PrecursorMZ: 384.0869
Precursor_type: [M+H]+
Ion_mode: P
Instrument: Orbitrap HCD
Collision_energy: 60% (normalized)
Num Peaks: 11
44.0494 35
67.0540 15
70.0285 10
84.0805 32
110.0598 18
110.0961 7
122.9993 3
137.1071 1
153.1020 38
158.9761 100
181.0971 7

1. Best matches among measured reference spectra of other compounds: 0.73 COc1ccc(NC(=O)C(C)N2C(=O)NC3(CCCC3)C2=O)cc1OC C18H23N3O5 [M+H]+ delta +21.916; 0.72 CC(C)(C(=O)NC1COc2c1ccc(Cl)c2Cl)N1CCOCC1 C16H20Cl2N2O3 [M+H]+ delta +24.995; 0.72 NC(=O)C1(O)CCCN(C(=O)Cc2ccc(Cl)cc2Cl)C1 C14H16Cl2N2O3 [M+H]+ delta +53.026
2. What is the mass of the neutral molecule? 383.0803
3. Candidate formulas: C8H14F5N7O3S (-0.7 ppm), C11H20Cl2N7O2P (+0.8 ppm), C12H24ClF2NO4S2 (-1.9 ppm), C17H19Cl2N3O3 (-1.9 ppm), C18H14ClF4N3 (-4.2 ppm); 82 CHNOPSFCl formulas within 5 ppm
4. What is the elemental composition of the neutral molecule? C17H19Cl2N3O3
5. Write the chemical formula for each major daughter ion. 158.9761 C7H5Cl2+; 153.1020 C8H13N2O+; 110.0961 C7H12N+; 110.0598 C6H8NO+; 84.0805 C5H10N+; 70.0285 C3H4NO+; 67.0540 C5H7+; 44.0494 C2H6N+
6. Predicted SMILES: CC(C(=O)NCc1ccc(Cl)cc1Cl)N1C(=O)NC2(CCCC2)C1=O
7. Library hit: N-[(2,4-dichlorophenyl)methyl]-2-{2,4-dioxo-1,3-diazaspiro[4.4]nonan-3-yl}propanamide
